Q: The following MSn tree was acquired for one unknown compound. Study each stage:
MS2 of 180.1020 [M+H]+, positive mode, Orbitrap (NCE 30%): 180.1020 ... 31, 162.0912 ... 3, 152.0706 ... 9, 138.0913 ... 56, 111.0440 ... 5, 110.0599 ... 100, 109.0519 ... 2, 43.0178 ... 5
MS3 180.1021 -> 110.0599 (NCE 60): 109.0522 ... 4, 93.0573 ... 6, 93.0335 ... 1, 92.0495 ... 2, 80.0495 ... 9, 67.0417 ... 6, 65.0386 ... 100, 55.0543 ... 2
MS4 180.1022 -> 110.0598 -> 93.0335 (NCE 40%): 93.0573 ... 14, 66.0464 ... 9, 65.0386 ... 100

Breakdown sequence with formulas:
C10H14NO2+ -(C4H6O)-> C6H8NO+ -(H3N)-> C6H5O+
formula	C10H13NO2
name	phenacetin
smiles	CCOc1ccc(NC(C)=O)cc1
